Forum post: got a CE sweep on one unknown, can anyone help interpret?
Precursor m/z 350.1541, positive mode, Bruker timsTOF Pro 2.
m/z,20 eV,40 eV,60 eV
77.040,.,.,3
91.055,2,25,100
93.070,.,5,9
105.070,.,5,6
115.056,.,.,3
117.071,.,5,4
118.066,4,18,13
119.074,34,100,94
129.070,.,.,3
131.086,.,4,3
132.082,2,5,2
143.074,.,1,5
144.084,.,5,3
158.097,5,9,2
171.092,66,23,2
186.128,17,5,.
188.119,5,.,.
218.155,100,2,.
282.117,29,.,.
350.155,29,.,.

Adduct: [M+H]+
Assigned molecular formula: C17H23N3O3S
Output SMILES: COCC1(S(=O)(=O)NCc2ccc(Cn3cccn3)cc2)CCC1
